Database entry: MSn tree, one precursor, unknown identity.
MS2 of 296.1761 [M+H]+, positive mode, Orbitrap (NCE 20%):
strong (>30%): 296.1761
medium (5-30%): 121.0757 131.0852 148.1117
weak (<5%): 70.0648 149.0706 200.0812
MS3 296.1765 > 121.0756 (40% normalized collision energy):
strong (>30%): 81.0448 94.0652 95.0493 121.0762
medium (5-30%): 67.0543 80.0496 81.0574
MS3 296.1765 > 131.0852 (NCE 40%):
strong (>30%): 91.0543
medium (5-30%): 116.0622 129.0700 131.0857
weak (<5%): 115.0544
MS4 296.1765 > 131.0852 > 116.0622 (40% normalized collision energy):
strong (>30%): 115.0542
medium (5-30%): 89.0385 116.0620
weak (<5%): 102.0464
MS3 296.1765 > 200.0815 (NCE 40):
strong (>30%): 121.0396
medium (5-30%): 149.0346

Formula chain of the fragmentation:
C18H22N3O+ -(C11H13NO)-> C7H9N2+
C18H22N3O+ -(C8H11N3O)-> C10H11+ -(CH3)-> C9H8+
1. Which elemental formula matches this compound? C18H21N3O
2. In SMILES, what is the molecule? O=C(C1CCc2[nH]ncc2C1)N1CCCC1c1ccccc1
